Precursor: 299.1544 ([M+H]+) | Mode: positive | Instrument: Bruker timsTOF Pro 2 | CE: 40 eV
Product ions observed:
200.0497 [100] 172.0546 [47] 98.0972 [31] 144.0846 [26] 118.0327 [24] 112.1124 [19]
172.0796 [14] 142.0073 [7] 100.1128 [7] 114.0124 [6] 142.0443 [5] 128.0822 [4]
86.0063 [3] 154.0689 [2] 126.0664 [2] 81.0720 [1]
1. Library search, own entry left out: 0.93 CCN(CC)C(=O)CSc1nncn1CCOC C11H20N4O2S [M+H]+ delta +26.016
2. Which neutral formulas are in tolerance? C13H22N4O2S (+2.6 ppm), C11H27N2O3PS (-2.9 ppm), C12H26O6S (+7.1 ppm), C16H24FO2P (-9.0 ppm); 26 CHNOPSFCl formulas within 10 ppm
3. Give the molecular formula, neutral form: C13H22N4O2S
4. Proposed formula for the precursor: C13H23N4O2S+
5. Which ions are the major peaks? 200.0497 C7H10N3O2S+, 172.0546 C6H10N3OS+, 98.0972 C6H12N+
6. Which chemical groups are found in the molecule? amide; methoxy; thioether; piperidine
7. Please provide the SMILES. COCCn1cnnc1SCC(=O)N1CCCC(C)C1
